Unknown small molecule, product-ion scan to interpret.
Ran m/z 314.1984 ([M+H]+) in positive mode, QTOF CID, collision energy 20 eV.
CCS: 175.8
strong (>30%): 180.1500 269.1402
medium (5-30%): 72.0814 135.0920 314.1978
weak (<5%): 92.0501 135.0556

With [M+H]+ as the ion type, we get M = 314.1984 - 1.0073 = 313.1911.
Entry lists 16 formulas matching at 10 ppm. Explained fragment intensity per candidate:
C14H24FN5O2 -0.9 ppm, 100%
C15H28N3O2P -2.5 ppm, 100%
C17H23N5O +2.8 ppm, 100%
C16H28ClN3O -3.1 ppm, 99%
C16H27NO5 +7.0 ppm, 91%
Candidate C17H23N5O preferred (+2.8 ppm, RDBE 9); candidates such as C14H24FN5O2 achieve the same coverage only with more heteroatom kinds.
Annotated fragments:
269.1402 C15H17N4O+, loss of dimethylamine or ethylamine (C2H7N)
180.1500 C10H18N3+, loss of C7H6N2O
135.0920 C8H11N2+, loss of C9H13N3O
72.0814 C4H10N+, loss of C13H14N4O
Structural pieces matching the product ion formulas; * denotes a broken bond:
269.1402 *CCN(Cc1cccnc1)C(=O)NCc1cccnc1
180.1500 *N(CCN(C)C)Cc1cccnc1
135.0920 *CCN(*)Cc1cccnc1
72.0814 *CCN(C)C
The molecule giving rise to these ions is C(CN(C)C)N(Cc1cccnc1)C(=O)NCc1cccnc1 (C17H23N5O).
